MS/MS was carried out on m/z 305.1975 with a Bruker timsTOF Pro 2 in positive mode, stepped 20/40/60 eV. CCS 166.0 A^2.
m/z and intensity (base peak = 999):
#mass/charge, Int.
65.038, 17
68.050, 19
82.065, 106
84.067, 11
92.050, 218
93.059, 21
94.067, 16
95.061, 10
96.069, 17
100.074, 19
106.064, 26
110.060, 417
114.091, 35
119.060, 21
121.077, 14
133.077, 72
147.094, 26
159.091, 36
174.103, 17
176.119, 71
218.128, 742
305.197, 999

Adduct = [M+H]+
Formula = C16H24N4O2
Smiles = N(Cc1cccnc1)C1CC(=O)N(CCN2CCOCC2)C1
